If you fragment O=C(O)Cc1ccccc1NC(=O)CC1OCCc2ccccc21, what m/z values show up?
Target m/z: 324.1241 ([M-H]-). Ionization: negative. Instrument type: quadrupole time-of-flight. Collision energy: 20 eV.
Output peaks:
strong (>30%): 148.0763 [C9H10NO-] 250.1251 [C17H16NO-] 280.1352 [C18H18NO2-]
medium (5-30%): 106.0664 [C7H8N-]
weak (<5%): 324.1252 [C19H18NO4-]
Collision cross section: 248.8
